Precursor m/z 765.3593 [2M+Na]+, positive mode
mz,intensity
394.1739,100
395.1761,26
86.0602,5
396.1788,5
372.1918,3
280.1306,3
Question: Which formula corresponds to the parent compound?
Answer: C20H25N3O4
Question: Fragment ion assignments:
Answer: 394.1739 C20H25N3NaO4+; 86.0602 C4H8NO+
Question: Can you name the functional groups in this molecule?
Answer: amide; methoxy; benzene ring; morpholine
Question: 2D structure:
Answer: COCc1nc(C2COCCN2C(=O)Cc2ccc3c(c2)CCCC3)no1
Question: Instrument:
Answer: Bruker timsTOF Pro 2
Question: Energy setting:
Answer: 20/40/60 eV combined
Question: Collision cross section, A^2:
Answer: 266.6
